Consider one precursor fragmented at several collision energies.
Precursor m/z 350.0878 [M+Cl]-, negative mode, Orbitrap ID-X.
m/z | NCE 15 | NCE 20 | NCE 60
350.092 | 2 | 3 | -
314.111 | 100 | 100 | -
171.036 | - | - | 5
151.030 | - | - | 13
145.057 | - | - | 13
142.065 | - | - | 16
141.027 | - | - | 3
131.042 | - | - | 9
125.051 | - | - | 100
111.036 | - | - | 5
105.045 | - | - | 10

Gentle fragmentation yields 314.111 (C17H14F2N3O-) as the main ion, while stronger fragmentation makes 125.051 (C6H6FN2-) the main ion.
Question: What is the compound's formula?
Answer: C17H15F2N3O
Question: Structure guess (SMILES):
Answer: Cc1cc(C(F)F)nn1CC(=O)Nc1cccc2ccccc12
Question: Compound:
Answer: 2-[3-(difluoromethyl)-5-methyl-1H-pyrazol-1-yl]-N-(1-naphthyl)acetamide
